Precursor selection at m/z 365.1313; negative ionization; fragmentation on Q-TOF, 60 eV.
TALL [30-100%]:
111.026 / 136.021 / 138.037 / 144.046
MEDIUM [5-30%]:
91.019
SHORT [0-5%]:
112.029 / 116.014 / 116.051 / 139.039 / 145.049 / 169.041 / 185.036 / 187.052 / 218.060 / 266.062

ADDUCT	[M-H]-
NEUTRAL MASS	366.1380
PRECURSOR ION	C21H18FN2O3-
FRAGMENTS	138.037 C7H5FNO-, 136.021 C7H3FNO-, 111.026 C6H4FO-
FORMULA	C21H19FN2O3
GROUPS	amide; benzene ring; pyridine; aryl fluoride
SMILES	CC1(C)CC(NC(=O)c2c[nH]c(=O)c3ccccc23)c2ccc(F)cc2O1
NAME	N-(7-fluoro-2,2-dimethyl-3,4-dihydro-2H-1-benzopyran-4-yl)-1-oxo-1,2-dihydroisoquinoline-4-carboxamide
